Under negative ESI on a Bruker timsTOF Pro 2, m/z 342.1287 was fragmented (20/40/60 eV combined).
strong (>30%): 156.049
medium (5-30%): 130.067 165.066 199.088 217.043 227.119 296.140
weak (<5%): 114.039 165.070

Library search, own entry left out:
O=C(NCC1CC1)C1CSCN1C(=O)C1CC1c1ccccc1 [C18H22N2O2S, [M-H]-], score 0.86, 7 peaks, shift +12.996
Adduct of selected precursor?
[M-H]-
What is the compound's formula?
C18H21N3O2S
Number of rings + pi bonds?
10
Candidate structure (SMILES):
Cn1c(C(=O)N2CSCC2C(=O)NCC2CC2)cc2ccccc21
